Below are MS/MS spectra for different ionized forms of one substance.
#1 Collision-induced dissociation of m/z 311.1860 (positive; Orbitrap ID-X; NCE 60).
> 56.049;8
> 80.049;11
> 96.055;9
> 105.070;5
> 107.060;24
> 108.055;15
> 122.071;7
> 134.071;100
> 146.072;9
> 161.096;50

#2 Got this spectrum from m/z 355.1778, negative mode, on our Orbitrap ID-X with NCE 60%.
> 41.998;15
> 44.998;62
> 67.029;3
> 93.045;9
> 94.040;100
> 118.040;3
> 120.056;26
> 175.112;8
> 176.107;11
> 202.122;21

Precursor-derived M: 310.1787 from 311.1860 as [M+H]+, 310.1796 from 355.1778 as [M+HCOO]-.
Assigned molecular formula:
C18H22N4O
Note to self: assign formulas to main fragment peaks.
from the [M+HCOO]- precursor, 41.998 CNO-
Tentative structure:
CC(C)(C)c1ccc(C(=O)N2CC(Nc3ccncn3)C2)cc1
